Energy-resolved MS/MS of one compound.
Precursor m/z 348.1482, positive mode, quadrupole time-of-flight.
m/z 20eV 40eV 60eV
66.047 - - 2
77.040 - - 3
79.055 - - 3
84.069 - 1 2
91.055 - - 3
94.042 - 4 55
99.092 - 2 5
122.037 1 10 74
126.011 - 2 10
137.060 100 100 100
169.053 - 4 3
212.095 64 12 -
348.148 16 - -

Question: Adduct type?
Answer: [M+H]+
Question: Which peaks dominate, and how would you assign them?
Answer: 212.095 C10H15ClN3+; 137.060 C8H9O2+; 126.011 C6H5ClN+
Question: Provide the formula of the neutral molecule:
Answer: C18H22ClN3O2
Question: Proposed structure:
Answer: COc1cc(CN2CCN(Cc3ccc(Cl)cn3)CC2)ccc1O
Question: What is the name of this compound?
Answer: 4-({4-[(5-chloropyridin-2-yl)methyl]piperazin-1-yl}methyl)-2-methoxyphenol
